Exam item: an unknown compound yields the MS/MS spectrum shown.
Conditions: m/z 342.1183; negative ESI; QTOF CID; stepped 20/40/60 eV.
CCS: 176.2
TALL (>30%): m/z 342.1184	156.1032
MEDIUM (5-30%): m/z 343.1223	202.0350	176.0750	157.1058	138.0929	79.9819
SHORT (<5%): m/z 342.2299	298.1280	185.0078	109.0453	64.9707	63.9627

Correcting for [M-H]-, the parent compound comes out at 342.1183 + 1.0073 = 343.1256 Da.
Taking C16H22FNO4S from the 57 candidates at 10 ppm (+0.6 ppm error, RDBE 6).
Given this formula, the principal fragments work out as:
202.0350 C8H9FNO2S-, loss of C8H12O2
176.0750 C7H14NO2S-, loss of C9H7FO2
156.1032 C8H14NO2-, loss of C8H7FO2S
138.0929 C8H12NO-, loss of C8H9FO3S
79.9819 H2NO2S-, loss of C16H19FO2
63.9627 O2S-, loss of C16H21FNO2
Parts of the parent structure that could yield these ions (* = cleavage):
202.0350 *NS(=O)(=O)Cc1ccc(F)cc1C
156.1032 *NC1CCCCC1CC(=O)O
138.0929 *NC1CCCCC1CC(*)=O
79.9819 *NS(*)(=O)=O
What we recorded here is rac-2-[(1R,2R)-2-[(4-fluoro-2-methylphenyl)methanesulfonamido]cyclohexyl]acetic acid, with formula C16H22FNO4S and SMILES Cc1cc(F)ccc1CS(=O)(=O)NC1CCCCC1CC(=O)O.
